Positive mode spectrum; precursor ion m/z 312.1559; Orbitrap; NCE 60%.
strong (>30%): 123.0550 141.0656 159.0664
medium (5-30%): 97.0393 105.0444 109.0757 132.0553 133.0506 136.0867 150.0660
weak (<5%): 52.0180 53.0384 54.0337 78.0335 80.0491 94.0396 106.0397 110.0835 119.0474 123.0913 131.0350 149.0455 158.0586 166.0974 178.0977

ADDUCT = [M+H]+
FORMULA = C15H17N7O
FRAGMENTS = 159.0664 C8H7N4+; 136.0867 C7H10N3+; 133.0506 C6H5N4+; 132.0553 C7H6N3+; 123.0550 C6H7N2O+
SMILES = Cc1cc(C(=O)N(C)C2CN(c3nccnc3C#N)C2)nn1C
